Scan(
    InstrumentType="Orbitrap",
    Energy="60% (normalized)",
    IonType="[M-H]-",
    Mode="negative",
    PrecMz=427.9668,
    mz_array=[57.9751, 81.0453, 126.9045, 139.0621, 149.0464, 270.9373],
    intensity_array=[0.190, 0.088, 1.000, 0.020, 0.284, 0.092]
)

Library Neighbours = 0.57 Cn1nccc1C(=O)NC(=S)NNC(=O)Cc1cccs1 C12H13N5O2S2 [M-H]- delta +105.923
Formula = C13H12IN5O2S
Fragments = 126.9045 I-, 81.0453 C4H5N2-, 57.9751 CNS-
Groups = amide, benzene ring, pyrazole
Smiles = Cc1cc(C(=O)NNC(=S)NC(=O)c2ccccc2I)n[nH]1
